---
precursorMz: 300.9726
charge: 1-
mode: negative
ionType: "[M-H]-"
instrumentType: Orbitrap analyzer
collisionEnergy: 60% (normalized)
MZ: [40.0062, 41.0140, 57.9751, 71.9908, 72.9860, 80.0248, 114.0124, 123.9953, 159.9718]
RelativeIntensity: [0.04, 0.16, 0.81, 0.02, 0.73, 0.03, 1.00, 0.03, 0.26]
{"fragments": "41.0140 CHN2-; 40.0062 CN2-", "formula": "C10H8Cl2N4OS", "smiles": "Cc1nnc(NC(=O)Nc2ccc(Cl)c(Cl)c2)s1"}
